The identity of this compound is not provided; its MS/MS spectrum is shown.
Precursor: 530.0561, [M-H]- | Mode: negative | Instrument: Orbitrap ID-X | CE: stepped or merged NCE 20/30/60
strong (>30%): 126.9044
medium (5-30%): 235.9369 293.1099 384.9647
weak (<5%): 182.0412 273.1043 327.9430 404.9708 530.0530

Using [M-H]-, the arithmetic 530.0561 + 1.0073 gives 531.0634 Da for M.
Allowing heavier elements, C21H21F3IN3O2 fits at +0.6 ppm (RDBE 11).
Identify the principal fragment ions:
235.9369 C6H4FIN-, loss of C15H16F2N2O2
126.9044 I-, loss of C21H20F3N3O2; iodide
Fragment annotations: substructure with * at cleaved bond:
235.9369 *Nc1ccc(I)cc1F
The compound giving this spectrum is Cobimetinib, C21H21F3IN3O2, SMILES O=C(c1ccc(F)c(F)c1Nc1ccc(I)cc1F)N1CC(O)(C2CCCCN2)C1.
Superclass/class: Benzenoids > Benzene and substituted derivatives > Benzoic acids and derivatives
